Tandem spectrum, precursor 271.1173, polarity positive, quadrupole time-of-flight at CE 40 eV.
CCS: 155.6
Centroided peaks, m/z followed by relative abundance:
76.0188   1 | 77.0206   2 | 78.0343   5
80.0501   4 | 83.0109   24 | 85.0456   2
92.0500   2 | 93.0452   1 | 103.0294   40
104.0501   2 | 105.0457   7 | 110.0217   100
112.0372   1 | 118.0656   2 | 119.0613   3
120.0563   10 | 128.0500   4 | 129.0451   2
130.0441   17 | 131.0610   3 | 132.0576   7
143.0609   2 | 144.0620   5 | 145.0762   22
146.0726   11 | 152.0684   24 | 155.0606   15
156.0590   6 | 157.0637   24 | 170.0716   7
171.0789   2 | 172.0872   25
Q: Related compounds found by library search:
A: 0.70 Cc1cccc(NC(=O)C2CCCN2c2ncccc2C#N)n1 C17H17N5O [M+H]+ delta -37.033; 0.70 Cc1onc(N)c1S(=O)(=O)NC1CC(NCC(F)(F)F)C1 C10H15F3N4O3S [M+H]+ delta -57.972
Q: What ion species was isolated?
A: [M+H]+
Q: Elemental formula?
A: C12H13F3N4
Q: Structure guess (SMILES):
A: N#Cc1cccnc1NC1CC(NCC(F)(F)F)C1
